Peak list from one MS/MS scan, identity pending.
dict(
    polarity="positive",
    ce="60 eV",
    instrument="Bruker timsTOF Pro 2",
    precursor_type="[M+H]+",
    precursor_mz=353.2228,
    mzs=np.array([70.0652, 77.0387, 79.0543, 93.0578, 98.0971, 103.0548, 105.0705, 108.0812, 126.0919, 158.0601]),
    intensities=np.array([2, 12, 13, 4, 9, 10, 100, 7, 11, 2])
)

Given [M+H]+, one obtains M = 353.2228 - 1.0073 = 352.2155 Da.
31 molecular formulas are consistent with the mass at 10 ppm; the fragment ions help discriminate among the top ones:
C22H28N2O2 +1.3 ppm, 100%
C19H29FN2O3 -2.0 ppm, 99%
C15H25FN8O +5.6 ppm, 100%
C19H32N2O2S -8.3 ppm, 99%
C18H24N8 +8.9 ppm, 93%
Tie-break: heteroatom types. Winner C22H28N2O2 (+1.3 ppm, RDBE 10); runner-up C15H25FN8O needs more element kinds.
Fragment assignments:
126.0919 C7H12NO+, loss of C15H17NO
105.0705 C8H9+, loss of C14H20N2O2
103.0548 C8H7+, loss of C14H22N2O2
79.0543 C6H7+, loss of C16H22N2O2
77.0387 C6H5+, loss of C16H24N2O2; phenyl
The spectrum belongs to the C22H28N2O2 compound c1cc(C)cc(COc2ccc(CNC(=O)C3CCN(C)CC3)cc2)c1.
